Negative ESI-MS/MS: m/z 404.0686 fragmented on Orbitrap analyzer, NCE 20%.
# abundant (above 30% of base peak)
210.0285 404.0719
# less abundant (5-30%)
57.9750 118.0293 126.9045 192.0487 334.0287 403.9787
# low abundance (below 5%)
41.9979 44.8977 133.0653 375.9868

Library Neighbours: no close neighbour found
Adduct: [M-H]-
Candidate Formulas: C19H14F3N3O2S (0.0 ppm), C17H25ClNO2PS2 (+1.5 ppm), C21H18ClF2NOS (-1.7 ppm), C12H21ClFN3O7S (-3.5 ppm), C18H12N7O3P (+4.8 ppm); 103 CHNOPSFCl formulas within 5 ppm
Formula: C19H14F3N3O2S
Groups: lactam, phenol, aniline nitrogen, nitrile, benzene ring, trifluoromethyl
Smiles: CC1(C)C(=O)N(c2ccc(C#N)c(C(F)(F)F)c2)C(=S)N1c1ccc(O)cc1
